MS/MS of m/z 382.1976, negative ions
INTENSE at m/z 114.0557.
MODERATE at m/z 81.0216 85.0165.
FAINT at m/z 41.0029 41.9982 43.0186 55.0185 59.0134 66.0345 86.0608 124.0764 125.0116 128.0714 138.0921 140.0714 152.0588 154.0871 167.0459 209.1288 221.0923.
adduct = [M-H]-
candidate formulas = C18H29N3O6 (-2.0 ppm), C24H27F2NO (-3.1 ppm), C18H35ClFNO2S (-3.2 ppm), C19H33N3OS2 (-4.2 ppm); 25 CHNOPSFCl formulas within 5 ppm
formula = C18H29N3O6
fragments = 138.0921 C8H12NO-, 114.0557 C5H8NO2-, 85.0165 C3H3NO2-, 81.0216 C4H3NO-, 59.0134 C2H3O2-, 41.9982 CNO-
diagnostic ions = 59.0134 = acetate or sugar cross-ring ion; 41.9982 = cyanate
smiles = CCCNC(=O)C1OC1C(=O)NC(C(=O)N1CCCC1C(=O)O)C(C)CC
instrument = Orbitrap ID-X
collision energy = 60% (normalized)
